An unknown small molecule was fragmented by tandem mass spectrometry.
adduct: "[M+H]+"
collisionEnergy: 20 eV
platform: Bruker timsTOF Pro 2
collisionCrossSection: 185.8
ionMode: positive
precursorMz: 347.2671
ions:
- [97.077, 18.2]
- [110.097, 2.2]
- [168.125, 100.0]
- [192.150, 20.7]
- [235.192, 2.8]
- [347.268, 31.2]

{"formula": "C17H30N8", "smiles": "CCCn1nnnc1CN(C)CC1CCCN(C)C1c1cnn(C)c1"}
